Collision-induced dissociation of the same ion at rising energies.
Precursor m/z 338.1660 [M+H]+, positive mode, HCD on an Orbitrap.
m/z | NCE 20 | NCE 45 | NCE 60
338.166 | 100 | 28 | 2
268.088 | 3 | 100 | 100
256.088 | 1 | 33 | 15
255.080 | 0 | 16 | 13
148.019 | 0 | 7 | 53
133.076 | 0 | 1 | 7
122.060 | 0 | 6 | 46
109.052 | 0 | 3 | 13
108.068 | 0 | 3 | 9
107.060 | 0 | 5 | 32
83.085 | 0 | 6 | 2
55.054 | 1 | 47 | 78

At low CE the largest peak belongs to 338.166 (C20H21FN3O+); by high CE, 268.088 (C15H11FN3O+) is largest.
Formula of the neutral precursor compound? C20H20FN3O
Putative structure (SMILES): CC1CCCCN1c1ccc(NC(=O)c2ccc(C#N)cc2F)cc1
